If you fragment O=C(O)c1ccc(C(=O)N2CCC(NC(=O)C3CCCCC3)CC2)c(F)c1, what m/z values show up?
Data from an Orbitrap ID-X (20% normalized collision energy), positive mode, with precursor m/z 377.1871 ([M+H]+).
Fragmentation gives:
267.1140 999 C13H16FN2O3+
83.0853 362 C6H11+
250.0877 80 C13H13FNO3+
222.0430 59
377.1875 41 C20H26FN2O4+
111.0803 38 C7H11O+
171.1495 24
